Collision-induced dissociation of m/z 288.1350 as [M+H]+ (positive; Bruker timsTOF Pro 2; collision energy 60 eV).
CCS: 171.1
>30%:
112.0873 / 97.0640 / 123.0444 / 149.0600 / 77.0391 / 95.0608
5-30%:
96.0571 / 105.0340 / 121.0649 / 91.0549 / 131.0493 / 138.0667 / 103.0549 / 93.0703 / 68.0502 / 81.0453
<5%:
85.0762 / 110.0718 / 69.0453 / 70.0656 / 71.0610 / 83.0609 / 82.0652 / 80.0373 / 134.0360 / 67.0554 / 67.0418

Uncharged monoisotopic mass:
287.1270
Which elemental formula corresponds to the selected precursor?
C15H18N3O3+
Annotated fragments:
149.0600 C9H9O2+, 123.0444 C7H7O2+, 121.0649 C8H9O+, 112.0873 C5H10N3+, 105.0340 C7H5O+, 96.0571 C4H6N3+, 95.0608 C5H7N2+, 77.0391 C6H5+
Which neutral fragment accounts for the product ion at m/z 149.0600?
C6H9N3O
Any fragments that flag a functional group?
91.0549 = benzyl/tropylium, 77.0391 = phenyl
Anyone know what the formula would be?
C15H17N3O3
How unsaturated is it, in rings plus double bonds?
9
Proposed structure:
Cc1cc(NC(=O)Cc2ccc3c(c2)OCCO3)n(C)n1
Any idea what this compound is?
2-(2,3-dihydro-1,4-benzodioxin-6-yl)-N-(1,3-dimethyl-1H-pyrazol-5-yl)acetamide
